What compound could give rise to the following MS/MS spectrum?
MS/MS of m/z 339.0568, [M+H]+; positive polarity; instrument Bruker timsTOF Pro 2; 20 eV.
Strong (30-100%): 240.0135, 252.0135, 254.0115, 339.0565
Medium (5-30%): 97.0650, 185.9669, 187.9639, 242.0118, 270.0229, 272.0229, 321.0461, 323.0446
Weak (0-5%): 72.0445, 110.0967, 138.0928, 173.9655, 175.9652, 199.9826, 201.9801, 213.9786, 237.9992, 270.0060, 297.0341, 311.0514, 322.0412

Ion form [M+H]+; neutral M computed as 339.0568 - 1.0073 = 338.0495.
The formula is C12H15BrN6O (+1.3 ppm, RDBE 8).
Candidate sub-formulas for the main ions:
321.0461 C12H14BrN6+, loss of water (H2O)
270.0229 C10H13BrN3O+, loss of C2H3N3
252.0135 C10H11BrN3+, loss of C2H5N3O
240.0135 C9H11BrN3+, loss of C3H5N3O
199.9826 C6H7BrN3+, loss of C6H9N3O
185.9669 C5H5BrN3+, loss of C7H11N3O
97.0650 C6H9O+, loss of C6H7BrN6
It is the C12H15BrN6O compound drawn as OC1(Cn2ccnn2)CCCN(c2ncc(Br)cn2)C1.
Stereochemistry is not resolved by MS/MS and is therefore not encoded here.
